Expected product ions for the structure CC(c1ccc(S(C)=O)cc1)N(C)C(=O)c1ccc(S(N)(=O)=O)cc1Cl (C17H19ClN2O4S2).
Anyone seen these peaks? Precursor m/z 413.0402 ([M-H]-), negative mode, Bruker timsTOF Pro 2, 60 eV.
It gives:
#mass/charge  rel_int
77.966  4
88.019  4
89.026  5
117.045  2
125.004  12
145.041  7
147.055  3
148.076  2
166.033  4
180.049  3
181.013  9
188.965  100
202.982  3
244.980  12
251.083  5
CCS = 187.5
